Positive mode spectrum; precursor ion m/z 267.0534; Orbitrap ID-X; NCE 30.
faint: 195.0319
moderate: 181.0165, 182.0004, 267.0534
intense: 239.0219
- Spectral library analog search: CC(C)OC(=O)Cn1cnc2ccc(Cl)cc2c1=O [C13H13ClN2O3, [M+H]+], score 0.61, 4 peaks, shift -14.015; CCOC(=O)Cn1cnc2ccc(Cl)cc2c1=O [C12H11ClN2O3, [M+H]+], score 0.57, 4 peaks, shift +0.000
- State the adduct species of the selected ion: [M+H]+
- Candidate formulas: C12H11ClN2O3 (+1.1 ppm), C6H14F3N2O2PS (-1.7 ppm), C11H11N2O4P (+1.8 ppm), C13H6F4N2 (-2.2 ppm); 20 CHNOPSFCl formulas within 5 ppm
- Assigned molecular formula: C12H11ClN2O3
- Identify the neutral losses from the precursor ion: C2H4 (ethylene) to 239.0219
- Functional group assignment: ester; benzene ring; pyrimidine; aryl chloride
- Structure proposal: CCOC(=O)Cn1cnc2cc(Cl)ccc2c1=O
